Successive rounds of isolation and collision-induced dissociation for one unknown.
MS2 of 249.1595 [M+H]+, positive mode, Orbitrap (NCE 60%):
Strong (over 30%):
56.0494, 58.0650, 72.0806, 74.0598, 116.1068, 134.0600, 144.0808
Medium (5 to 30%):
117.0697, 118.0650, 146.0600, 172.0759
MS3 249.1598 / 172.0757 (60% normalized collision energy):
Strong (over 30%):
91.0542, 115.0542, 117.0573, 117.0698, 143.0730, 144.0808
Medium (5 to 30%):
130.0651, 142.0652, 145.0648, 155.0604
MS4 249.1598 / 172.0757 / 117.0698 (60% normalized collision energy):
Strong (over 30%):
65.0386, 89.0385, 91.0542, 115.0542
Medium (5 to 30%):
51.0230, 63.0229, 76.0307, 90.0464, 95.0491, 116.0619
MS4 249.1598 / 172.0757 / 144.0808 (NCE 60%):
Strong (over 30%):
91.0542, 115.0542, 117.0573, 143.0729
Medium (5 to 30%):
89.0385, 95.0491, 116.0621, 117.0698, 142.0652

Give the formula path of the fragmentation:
C14H21N2O2+, minus C3H11NO gives C11H10NO+, minus C2HNO gives C9H9+
C14H21N2O2+, minus C3H11NO gives C11H10NO+, minus CO gives C10H10N+
FORMULA: C14H20N2O2
CLASS: Indoles
NAME: pindolol
SMILES: CC(C)NCC(O)COc1cccc2[nH]ccc12
